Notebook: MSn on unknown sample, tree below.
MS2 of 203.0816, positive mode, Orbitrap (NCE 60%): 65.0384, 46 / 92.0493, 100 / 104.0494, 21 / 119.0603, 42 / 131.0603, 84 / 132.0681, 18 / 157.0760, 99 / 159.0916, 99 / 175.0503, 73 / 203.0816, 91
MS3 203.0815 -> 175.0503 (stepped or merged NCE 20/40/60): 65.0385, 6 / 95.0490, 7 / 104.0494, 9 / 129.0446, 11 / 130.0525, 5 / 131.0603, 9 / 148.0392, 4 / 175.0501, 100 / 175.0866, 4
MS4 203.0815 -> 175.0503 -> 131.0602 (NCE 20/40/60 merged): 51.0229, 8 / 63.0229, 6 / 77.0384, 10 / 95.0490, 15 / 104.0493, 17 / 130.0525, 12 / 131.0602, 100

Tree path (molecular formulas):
C11H11N2O2+ -(C2H4)-> C9H7N2O2+ -(CO2)-> C8H7N2+
Precursor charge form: [M+H]+
Formula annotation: C11H10N2O2
Inferred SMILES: O=C(O)c1ccc2nc3n(c2c1)CCC3
